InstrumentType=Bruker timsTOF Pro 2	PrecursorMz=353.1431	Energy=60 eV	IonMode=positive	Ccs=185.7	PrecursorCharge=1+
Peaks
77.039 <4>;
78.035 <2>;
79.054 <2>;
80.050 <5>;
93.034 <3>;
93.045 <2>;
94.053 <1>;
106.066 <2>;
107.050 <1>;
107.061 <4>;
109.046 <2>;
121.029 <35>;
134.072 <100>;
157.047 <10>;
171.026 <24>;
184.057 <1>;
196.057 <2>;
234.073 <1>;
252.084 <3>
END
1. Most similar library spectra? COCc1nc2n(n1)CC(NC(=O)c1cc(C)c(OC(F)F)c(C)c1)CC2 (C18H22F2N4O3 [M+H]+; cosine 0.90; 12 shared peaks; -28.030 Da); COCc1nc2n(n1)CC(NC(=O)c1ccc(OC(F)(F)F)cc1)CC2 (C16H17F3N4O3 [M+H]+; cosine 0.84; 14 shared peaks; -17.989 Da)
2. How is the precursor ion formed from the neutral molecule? [M+H]+
3. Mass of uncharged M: 352.1347
4. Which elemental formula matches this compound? C16H18F2N4O3
5. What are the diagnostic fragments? 77.039 = phenyl
6. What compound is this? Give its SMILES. COCc1nc2n(n1)CC(NC(=O)c1ccc(OC(F)F)cc1)CC2
